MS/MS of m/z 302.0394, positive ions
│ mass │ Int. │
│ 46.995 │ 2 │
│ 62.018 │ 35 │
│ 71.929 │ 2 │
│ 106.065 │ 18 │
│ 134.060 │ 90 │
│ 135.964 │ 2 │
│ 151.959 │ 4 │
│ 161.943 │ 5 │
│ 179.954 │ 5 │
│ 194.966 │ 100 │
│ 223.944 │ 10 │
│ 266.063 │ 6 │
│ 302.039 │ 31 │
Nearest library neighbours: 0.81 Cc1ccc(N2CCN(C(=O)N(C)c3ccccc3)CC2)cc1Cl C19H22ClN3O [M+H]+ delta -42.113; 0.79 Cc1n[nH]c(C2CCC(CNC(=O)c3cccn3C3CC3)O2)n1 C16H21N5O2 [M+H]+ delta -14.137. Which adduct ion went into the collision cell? [M+H]+. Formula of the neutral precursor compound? C16H12ClNOS. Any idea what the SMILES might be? CN(C(=O)c1sc2ccccc2c1Cl)c1ccccc1. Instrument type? Orbitrap ID-X. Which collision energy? NCE 30%.
